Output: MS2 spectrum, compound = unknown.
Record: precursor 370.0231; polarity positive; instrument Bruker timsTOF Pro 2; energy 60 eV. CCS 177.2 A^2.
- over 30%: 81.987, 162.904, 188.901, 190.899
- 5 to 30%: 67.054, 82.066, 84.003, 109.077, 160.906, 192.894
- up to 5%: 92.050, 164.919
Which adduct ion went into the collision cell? [M+H]+
Which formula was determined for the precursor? C14H17BrN3O2S+
The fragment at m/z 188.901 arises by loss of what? C9H15N3O
Proposed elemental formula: C14H16BrN3O2S
Unsaturation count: 8
What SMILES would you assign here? CCc1nc(C2(NC(=O)c3csc(Br)c3)CCCC2)no1
